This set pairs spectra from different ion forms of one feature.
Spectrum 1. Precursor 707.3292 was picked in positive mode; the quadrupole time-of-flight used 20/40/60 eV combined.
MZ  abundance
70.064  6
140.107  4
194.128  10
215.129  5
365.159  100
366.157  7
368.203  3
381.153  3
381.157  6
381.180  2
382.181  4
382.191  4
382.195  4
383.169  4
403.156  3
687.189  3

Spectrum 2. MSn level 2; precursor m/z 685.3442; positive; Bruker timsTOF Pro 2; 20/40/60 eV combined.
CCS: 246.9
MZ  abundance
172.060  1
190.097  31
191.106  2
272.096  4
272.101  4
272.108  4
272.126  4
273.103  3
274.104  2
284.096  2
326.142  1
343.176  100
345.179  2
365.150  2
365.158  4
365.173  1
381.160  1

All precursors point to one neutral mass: 342.1700 from 707.3292 as [2M+Na]+, 342.1685 from 685.3442 as [2M+H]+.
FORMULA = C18H22N4O3
FRAGMENTS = from the [2M+H]+ precursor, 343.176 C18H23N4O3+, 190.097 C10H12N3O+
SMILES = CC(C)N1CC(C(=O)N(C)Cc2nc3ccccc3c(=O)[nH]2)CC1=O
